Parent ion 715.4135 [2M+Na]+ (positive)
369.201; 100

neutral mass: 346.2117
formula: C17H26N6O2
instrument: Bruker timsTOF Pro 2
collision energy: 40 eV
ccs: 267.9
